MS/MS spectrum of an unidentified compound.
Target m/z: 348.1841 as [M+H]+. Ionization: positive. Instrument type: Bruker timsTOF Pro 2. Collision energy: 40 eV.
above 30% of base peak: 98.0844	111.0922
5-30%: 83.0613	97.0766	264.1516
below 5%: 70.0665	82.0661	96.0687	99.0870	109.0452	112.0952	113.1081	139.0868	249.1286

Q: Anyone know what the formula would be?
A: C17H22FN5O2
Q: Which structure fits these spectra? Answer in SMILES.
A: Cc1noc(C2CN(CC(=O)NCc3ccccc3F)CCN2C)n1
